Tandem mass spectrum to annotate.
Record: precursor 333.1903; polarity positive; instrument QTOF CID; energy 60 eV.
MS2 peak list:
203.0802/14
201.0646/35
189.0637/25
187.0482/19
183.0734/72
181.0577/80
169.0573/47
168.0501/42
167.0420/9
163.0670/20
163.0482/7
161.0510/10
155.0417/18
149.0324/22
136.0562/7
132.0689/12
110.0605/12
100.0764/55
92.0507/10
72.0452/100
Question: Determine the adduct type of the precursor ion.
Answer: [M+H]+
Question: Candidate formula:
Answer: C15H23F3N4O
Question: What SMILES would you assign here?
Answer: CCN(CC)C(=O)N(C)CC1CCc2nc(C(F)(F)F)cn2C1
